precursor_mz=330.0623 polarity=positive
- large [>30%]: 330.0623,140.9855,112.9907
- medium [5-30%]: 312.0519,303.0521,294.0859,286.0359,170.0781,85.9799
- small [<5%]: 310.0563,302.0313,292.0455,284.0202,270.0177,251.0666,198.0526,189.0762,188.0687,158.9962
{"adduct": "[M+H]+", "formula": "C14H11ClF3N3O", "fragments": "312.0519 C14H10ClF3N3+, 294.0859 C14H11F3N3O+, 286.0359 C12H8ClF3N3+, 170.0781 C9H10F2N+, 140.9855 C5H2ClN2O+", "smiles": "CCN(C(=O)c1ncncc1Cl)c1ccc(C(F)(F)F)cc1", "instrument": "Bruker timsTOF Pro 2", "collision_energy": "20 eV", "ccs": "167.5"}
